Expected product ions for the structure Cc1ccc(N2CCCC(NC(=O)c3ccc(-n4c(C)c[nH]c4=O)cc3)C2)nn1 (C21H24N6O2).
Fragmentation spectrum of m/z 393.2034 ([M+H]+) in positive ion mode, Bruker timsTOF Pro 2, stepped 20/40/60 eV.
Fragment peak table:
1) 118.066, 32 C8H8N+
2) 122.072, 87 C6H8N3+
3) 130.059, 68
4) 131.071, 24 C9H9N+
5) 132.049, 29
6) 134.072, 23 C7H8N3+
7) 145.076, 78 C9H9N2+
8) 146.067, 24
9) 148.088, 78 C8H10N3+
10) 173.071, 338 C10H9N2O+
11) 176.119, 260 C10H14N3+
12) 201.067, 980 C11H9N2O2+
13) 284.140, 30 C16H18N3O2+
14) 393.205, 1000 C21H25N6O2+
CCS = 190.8
